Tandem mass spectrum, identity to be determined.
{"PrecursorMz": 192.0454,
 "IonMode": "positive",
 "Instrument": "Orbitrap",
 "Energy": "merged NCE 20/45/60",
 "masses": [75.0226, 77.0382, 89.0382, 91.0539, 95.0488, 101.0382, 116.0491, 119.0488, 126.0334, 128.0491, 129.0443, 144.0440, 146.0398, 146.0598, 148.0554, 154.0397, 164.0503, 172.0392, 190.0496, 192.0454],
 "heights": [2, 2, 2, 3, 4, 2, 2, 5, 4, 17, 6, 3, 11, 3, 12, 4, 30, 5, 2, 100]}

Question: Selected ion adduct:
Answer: [M+H]+
Question: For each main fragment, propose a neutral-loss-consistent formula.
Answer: 172.0392 C10H6NO2+, 164.0503 C9H7FNO+, 148.0554 C9H7FN+, 146.0398 C9H5FN+, 128.0491 C9H6N+
Question: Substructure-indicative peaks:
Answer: 77.0382 = phenyl
Question: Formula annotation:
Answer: C10H6FNO2
Question: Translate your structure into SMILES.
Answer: O=C(O)c1cnc2c(F)cccc2c1
